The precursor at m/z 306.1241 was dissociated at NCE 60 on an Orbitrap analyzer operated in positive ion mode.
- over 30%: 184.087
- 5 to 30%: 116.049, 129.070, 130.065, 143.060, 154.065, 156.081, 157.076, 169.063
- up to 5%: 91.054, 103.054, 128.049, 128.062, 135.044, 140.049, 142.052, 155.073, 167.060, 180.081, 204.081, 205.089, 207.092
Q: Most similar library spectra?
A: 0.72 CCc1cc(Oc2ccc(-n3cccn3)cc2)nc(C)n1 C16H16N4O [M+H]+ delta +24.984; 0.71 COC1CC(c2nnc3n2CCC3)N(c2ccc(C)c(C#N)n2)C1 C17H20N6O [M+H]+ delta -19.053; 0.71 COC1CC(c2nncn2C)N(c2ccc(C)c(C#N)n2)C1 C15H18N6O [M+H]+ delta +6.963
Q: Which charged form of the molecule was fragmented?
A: [M+H]+
Q: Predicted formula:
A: C18H15N3O2
Q: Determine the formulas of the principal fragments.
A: 184.087 C11H10N3+; 169.063 C10H7N3+; 157.076 C10H9N2+; 155.073 C11H9N+; 154.065 C11H8N+; 143.060 C9H7N2+; 116.049 C8H6N+; 91.054 C7H7+
Q: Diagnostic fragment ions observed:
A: 91.054 = benzyl/tropylium
Q: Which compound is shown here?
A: 5-Benzo[1,3]dioxol-5-yl-2-methyl-5,6-dihydro-pyrazolo[1,5-c]quinazoline
Q: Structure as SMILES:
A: Cc1cc2n(n1)C(c1ccc3c(c1)OCO3)Nc1ccccc1-2
